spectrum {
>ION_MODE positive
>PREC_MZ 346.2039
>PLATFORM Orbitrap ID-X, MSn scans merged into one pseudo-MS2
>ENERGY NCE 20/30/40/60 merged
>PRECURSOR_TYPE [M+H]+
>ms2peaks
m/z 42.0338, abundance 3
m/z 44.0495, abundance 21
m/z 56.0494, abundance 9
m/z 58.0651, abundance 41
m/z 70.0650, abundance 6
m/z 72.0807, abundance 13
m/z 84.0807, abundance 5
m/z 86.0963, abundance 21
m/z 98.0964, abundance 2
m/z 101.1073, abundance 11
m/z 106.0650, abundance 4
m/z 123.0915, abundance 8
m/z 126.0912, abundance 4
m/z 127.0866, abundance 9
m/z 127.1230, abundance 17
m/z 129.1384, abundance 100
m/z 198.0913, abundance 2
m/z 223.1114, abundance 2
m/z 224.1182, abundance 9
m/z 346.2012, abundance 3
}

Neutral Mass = 345.1965
Formula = C18H24FN5O
Rdbe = 9
Smiles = CCN1CCCN(C(=O)Nc2cnn(-c3ccccc3F)c2C)CC1
